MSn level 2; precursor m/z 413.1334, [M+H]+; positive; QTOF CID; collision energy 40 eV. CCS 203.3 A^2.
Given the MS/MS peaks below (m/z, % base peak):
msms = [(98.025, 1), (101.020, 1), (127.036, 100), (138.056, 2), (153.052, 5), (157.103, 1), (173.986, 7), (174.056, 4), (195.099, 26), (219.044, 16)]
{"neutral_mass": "412.1268", "precursor_ion": "C19H23F2N2O4S+", "fragments": "195.099 C12H13F2+, 173.986 C5H4NO4S+, 153.052 C9H7F2+, 127.036 C7H5F2+", "formula": "C19H22F2N2O4S", "rdbe": "9", "groups": "amide; sulfonamide; benzene ring; furan; aryl fluoride", "smiles": "CN(C)S(=O)(=O)c1ccc(C(=O)NC2(c3ccc(F)cc3F)CCCCC2)o1", "name": "N-[1-(2,4-difluorophenyl)cyclohexyl]-5-(dimethylsulfamoyl)furan-2-carboxamide"}
